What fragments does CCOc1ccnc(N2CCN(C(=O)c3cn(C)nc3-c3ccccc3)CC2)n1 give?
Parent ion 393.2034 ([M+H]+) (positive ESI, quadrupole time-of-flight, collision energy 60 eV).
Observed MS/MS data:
#peak_mz	I(rel)
116.0504	0.17
128.0588	0.06
130.0295	0.04
130.0662	0.06
142.0537	0.17
144.0452	0.20
157.0771	0.03
185.0717	1.00
Collision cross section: 192.2
